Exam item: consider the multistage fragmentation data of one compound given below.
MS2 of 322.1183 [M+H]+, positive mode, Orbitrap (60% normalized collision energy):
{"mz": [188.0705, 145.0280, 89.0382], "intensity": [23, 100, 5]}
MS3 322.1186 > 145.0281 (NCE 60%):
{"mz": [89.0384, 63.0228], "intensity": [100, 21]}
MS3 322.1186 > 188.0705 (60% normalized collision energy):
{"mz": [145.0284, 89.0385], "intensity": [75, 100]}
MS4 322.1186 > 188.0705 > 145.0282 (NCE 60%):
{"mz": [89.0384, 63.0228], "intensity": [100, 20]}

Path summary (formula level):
C18H16N3O3+ -(C9H11N3O)-> C9H5O2+
C18H16N3O3+ -(C7H6N2O)-> C11H10NO2+ -(C2H5N)-> C9H5O2+
{"formula": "C18H15N3O3", "smiles": "O=C(NCCn1cc(-c2ccco2)cn1)c1cc2ccccc2o1"}
